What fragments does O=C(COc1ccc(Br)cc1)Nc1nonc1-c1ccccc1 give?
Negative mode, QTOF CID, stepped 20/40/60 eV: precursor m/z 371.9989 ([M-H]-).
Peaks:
78.9190:47 170.9448:100 194.9555:5 252.9619:9 268.9569:12 371.9986:18
Collision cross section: 174.9
